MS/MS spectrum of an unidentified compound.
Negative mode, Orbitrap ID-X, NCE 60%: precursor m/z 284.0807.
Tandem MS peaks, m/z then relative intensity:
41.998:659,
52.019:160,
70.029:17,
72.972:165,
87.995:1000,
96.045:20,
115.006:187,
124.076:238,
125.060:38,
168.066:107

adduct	[M-H]-
precursor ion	C12H15ClN3O3-
formula	C12H16ClN3O3
smiles	Cn1ncc(Cl)c1C(=O)NC1CCC(C(=O)O)CC1
